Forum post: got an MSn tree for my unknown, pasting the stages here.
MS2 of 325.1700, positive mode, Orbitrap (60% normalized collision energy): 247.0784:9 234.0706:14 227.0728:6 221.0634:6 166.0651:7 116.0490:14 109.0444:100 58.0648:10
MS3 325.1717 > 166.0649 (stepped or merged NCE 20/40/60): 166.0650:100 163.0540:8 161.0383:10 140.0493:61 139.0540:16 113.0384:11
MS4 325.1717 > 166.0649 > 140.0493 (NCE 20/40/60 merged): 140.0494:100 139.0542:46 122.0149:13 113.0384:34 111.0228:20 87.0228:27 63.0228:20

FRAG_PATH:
C20H22FN2O+ -(C8H14FNO)-> C12H8N+ -(C2H2)-> C10H6N+
{"adduct": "[M+H]+", "formula": "C20H21FN2O", "class": "Phenylbutylamines", "name": "Escitalopram", "smiles": "CN(C)CCCC1(c2ccc(F)cc2)OCc2cc(C#N)ccc21"}
